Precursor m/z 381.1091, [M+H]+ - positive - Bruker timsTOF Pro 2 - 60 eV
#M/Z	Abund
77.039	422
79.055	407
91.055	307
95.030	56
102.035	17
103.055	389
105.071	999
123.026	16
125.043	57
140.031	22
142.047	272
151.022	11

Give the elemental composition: C18H18F2N2O3S
Give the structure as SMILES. O=S(=O)(NC1CCN(c2c(F)cccc2F)C1=O)c1ccc(C)cc1C
